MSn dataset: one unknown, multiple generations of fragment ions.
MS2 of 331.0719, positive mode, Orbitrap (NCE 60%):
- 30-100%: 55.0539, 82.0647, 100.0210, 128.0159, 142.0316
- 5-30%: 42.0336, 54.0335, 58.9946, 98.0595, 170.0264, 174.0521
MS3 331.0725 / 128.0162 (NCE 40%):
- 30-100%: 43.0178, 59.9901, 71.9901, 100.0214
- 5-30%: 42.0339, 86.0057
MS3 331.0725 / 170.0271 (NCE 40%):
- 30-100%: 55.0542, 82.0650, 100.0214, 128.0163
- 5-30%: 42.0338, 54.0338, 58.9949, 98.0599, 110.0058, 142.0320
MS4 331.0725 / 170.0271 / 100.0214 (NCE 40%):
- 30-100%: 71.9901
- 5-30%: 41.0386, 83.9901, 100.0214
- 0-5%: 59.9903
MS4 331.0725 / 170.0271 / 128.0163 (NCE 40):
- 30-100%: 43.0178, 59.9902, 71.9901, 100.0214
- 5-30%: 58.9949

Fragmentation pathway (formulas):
C14H14F3N2O2S+, minus C9H8F3NO gives C5H6NOS+
C14H14F3N2O2S+, minus C7H6F3N gives C7H8NO2S+, minus C3H2O2 gives C4H6NS+
C14H14F3N2O2S+, minus C7H6F3N gives C7H8NO2S+, minus C2H2O gives C5H6NOS+
1. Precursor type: [M+H]+
2. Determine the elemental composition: C14H13F3N2O2S
3. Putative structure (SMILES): Cc1nc(SCC(=O)Nc2cccc(C(F)(F)F)c2)oc1C
